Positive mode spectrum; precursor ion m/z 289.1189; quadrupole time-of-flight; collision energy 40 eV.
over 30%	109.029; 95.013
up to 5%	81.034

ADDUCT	[M+H]+
FORMULA	C15H16N2O4
PRECURSOR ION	C15H17N2O4+
FRAGMENTS	109.029 C6H5O2+, 95.013 C5H3O2+
NAME	1-(furan-3-carbonyl)-4-(3-methylfuran-2-carbonyl)piperazine
SMILES	Cc1ccoc1C(=O)N1CCN(C(=O)c2ccoc2)CC1
